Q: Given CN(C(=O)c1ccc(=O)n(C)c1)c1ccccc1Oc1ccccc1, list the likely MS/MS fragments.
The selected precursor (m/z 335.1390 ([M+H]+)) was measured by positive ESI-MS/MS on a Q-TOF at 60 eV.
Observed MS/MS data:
medium, 5 to 30% | 130.066 198.081 [C12H10N2O+] 212.058 [C12H8N2O2+] 241.098 [C14H13N2O2+]
strong, over 30% | 80.051 [C5H6N+] 95.014 108.045 [C6H6NO+] 109.053 [C6H7NO+] 136.040 [C7H6NO2+] 184.062 184.076 [C12H10NO+] 227.082 [C13H11N2O2+]
